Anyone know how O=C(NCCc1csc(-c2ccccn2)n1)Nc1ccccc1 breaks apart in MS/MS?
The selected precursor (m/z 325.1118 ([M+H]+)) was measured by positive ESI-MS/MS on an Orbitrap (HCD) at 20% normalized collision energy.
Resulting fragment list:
abundant (above 30% of base peak): 206.0743 [C10H12N3S+] 232.0537 [C11H10N3OS+]
less abundant (5-30%): 160.0990
low abundance (below 5%): 325.1114 [C17H17N4OS+]
